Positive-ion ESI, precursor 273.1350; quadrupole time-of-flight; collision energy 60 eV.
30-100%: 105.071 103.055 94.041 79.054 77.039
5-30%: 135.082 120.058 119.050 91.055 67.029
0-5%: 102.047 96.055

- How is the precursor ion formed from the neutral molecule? [M+H]+
- Which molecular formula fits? C14H16N4O2
- Which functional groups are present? amide, methoxy, aniline nitrogen, benzene ring
- Propose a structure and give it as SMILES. COc1ccccc1CCNC(=O)c1nccnc1N
